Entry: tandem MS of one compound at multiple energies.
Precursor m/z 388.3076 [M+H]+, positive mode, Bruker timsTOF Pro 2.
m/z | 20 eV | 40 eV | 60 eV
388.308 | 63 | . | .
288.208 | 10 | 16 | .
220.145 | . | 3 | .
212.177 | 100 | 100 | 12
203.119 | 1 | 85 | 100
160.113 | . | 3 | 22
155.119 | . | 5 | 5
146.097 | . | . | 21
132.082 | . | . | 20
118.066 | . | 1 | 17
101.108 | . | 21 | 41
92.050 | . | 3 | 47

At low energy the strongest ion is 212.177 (C11H22N3O+), but at high energy 203.119 (C12H15N2O+) outgrows it.
fragments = 288.208 C17H26N3O+; 212.177 C11H22N3O+; 203.119 C12H15N2O+; 160.113 C11H14N+; 146.097 C10H12N+; 132.082 C9H10N+; 118.066 C8H8N+; 101.108 C5H13N2+
formula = C22H37N5O
smiles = CC(C)C(CNC(=O)N1CCC(Cc2cccnc2)CC1)N1CCN(C)CC1
name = N-[3-methyl-2-(4-methylpiperazin-1-yl)butyl]-4-[(pyridin-3-yl)methyl]piperidine-1-carboxamide
